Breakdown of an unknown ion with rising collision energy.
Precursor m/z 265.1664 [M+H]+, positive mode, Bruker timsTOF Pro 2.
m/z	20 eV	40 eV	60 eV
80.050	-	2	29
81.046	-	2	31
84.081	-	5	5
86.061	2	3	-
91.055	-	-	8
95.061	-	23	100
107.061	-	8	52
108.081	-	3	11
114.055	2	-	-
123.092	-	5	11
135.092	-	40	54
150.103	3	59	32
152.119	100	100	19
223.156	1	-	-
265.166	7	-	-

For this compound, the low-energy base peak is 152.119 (C8H14N3+) and the high-energy base peak is 95.061 (C5H7N2+).
Formula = C13H20N4O2
Smiles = CC(=O)NC(C)C(=O)N1CCC(c2c[nH]cn2)CC1
